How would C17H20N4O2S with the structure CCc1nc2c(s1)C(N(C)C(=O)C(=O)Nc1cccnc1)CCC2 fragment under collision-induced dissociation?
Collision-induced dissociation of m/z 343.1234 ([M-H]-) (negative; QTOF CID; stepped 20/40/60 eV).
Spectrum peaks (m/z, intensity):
343.123;100,93.046;35,70.997;23,126.038;22,195.096;20,119.025;19,315.129;6
CCS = 188.4
